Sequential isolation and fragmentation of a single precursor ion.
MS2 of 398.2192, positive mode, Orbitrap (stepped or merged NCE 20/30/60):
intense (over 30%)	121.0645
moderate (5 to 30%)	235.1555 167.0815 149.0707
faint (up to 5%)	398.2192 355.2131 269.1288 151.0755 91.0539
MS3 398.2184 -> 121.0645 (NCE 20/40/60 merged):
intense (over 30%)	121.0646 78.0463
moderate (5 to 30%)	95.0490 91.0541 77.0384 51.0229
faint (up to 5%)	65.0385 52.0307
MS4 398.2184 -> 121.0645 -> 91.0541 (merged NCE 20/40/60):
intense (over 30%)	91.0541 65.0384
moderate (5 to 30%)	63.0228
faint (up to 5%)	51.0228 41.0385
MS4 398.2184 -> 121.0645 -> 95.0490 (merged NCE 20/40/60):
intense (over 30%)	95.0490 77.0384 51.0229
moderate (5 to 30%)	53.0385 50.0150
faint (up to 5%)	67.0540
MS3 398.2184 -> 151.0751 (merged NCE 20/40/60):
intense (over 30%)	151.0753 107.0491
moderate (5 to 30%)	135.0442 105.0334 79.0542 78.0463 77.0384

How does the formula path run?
C21H28N5O3+ -(C13H19N5O2)-> C8H9O+ -(CH2O)-> C7H7+
C21H28N5O3+ -(C13H19N5O2)-> C8H9O+ -(C2H2)-> C6H7O+
1. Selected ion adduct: [M+H]+
2. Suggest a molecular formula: C21H27N5O3
3. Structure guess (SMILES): COc1ccc(CNC(=O)N2CCN(C(=O)c3cc4n(n3)CCCC4)CC2)cc1
